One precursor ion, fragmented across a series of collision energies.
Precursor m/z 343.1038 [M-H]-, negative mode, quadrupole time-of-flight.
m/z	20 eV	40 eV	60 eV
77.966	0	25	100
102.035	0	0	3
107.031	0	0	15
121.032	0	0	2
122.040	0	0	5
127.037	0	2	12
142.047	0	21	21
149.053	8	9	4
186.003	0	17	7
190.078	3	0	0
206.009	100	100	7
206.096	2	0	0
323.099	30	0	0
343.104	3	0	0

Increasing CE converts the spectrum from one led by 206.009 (C7H6F2NO2S-) to one led by 77.966 (NO2S-).
From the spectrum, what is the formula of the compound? C14H18F2N4O2S. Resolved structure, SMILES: Cc1nnc(C(NS(=O)(=O)c2cc(F)c(C)cc2F)C(C)C)[nH]1. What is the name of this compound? 2,5-difluoro-4-methyl-N-[2-methyl-1-(5-methyl-4H-1,2,4-triazol-3-yl)propyl]benzene-1-sulfonamide.
